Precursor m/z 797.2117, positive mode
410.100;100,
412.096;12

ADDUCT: [2M+Na]+
NEUTRAL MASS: 387.1098
FORMULA: C18H18ClN5O3
INSTRUMENT: Bruker timsTOF Pro 2
COLLISION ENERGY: 20 eV
CCS: 270.6
